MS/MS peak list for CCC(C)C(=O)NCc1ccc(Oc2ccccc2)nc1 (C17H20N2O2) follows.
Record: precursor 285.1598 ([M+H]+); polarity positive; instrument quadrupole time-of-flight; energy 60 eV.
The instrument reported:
77.0394:83 80.0498:44 108.0453:94 128.0624:46 154.0663:58 156.0817:50 184.0764:39 199.0880:100
Collision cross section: 172.8
